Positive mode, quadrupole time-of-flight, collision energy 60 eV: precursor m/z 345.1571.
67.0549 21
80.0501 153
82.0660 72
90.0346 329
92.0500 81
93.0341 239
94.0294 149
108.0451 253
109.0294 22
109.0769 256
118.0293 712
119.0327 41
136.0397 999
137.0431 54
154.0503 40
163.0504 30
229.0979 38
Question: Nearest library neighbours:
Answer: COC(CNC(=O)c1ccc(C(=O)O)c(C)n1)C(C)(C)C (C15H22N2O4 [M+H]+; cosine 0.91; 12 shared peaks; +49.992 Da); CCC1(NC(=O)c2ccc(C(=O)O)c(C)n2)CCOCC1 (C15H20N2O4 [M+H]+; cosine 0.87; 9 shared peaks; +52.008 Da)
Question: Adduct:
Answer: [M+H]+
Question: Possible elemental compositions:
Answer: C20H19F3N2 (-0.6 ppm), C17H20N4O4 (+4.0 ppm), C14H30ClFN2S2 (-7.2 ppm), C12H29ClN4OS2 (+7.8 ppm); 63 CHNOPSFCl formulas within 10 ppm
Question: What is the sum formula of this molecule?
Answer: C17H20N4O4
Question: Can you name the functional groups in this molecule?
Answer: carboxylic acid, amide, pyridine
Question: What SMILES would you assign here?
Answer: c1cc(C(=O)O)c(C)nc1C(=O)NC1(c2noc(CC)n2)CCCC1
